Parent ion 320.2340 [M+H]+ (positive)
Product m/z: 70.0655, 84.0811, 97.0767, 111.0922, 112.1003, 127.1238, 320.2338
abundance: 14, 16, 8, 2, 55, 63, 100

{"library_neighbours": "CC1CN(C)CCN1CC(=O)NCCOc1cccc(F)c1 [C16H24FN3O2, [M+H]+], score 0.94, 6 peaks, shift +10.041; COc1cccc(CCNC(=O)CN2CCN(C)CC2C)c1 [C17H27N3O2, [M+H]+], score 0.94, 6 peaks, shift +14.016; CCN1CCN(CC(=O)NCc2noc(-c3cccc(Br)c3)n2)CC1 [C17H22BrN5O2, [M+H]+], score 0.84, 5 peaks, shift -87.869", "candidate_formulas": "C18H29N3O2 (+2.3 ppm), C17H34ClNO2 (-3.4 ppm), C13H30ClN7 (+5.0 ppm), C11H26FN9O (+7.2 ppm), C16H28F3N3 (+10.0 ppm); 10 CHNOPSFCl formulas within 10 ppm", "formula": "C18H29N3O2", "fragments": "127.1238 C7H15N2+, 112.1003 C6H12N2+, 84.0811 C5H10N+", "groups": "amide; tertiary amine; benzene ring; piperazine", "smiles": "c1ccc(C)c(OCCNC(=O)CN2CCN(C)CC2C)c1C", "instrument": "Bruker timsTOF Pro 2", "collision_energy": "20/40/60 eV combined", "ccs": "180.6"}
